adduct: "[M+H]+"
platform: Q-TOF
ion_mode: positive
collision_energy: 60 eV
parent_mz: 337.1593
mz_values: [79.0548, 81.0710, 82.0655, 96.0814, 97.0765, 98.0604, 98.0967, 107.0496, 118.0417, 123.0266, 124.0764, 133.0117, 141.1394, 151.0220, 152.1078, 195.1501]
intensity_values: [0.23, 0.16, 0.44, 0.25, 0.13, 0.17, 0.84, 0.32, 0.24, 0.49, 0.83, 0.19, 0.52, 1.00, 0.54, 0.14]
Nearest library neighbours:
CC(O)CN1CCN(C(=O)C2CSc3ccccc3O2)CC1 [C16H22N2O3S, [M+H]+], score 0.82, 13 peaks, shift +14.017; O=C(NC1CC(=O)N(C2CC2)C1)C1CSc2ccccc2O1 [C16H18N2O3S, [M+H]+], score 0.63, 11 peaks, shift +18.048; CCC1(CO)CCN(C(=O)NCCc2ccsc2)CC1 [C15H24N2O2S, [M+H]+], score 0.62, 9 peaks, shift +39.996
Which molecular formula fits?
C17H24N2O3S
Molecular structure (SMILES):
C(N1CCN(C(=O)C2CSc3ccccc3O2)CC1)C(C)(C)O
